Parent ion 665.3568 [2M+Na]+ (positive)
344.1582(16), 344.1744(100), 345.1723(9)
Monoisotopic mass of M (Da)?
321.1853
Anyone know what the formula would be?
C17H24FN3O2
What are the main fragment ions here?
344.1744 C17H24FN3NaO2+
MS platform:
Bruker timsTOF Pro 2
CE:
40 eV
Collision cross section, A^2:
264.2
